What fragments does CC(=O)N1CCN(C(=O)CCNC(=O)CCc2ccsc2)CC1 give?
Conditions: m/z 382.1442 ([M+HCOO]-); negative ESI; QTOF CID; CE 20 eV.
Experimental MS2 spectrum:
139.088(0.036) (C7H11N2O-);154.033(0.593) (C7H8NOS-);181.099(0.146) (C9H13N2O2-);294.129(0.052) (C14H20N3O2S-);336.140(1.000) (C16H22N3O3S-);336.171(0.020);
337.137(0.021);382.146(0.034)
